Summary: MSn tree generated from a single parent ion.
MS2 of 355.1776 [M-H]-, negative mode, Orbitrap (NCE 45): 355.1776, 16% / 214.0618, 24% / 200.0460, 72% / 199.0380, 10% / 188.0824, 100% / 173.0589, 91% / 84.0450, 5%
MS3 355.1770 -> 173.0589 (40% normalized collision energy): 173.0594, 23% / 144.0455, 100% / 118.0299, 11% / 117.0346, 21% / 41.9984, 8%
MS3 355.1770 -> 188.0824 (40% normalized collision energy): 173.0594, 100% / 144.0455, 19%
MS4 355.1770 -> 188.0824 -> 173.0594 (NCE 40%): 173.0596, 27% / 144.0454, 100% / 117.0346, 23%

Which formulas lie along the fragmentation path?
C19H23N4O3- -(C10H16NO2)-> C9H7N3O-
C19H23N4O3- -(C9H13NO2)-> C10H10N3O- -(CH3)-> C9H7N3O-
FORMULA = C19H24N4O3
SMILES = COc1ccccc1-c1cc(NC(=O)C(C(C)C)N2CCCC2=O)n[nH]1
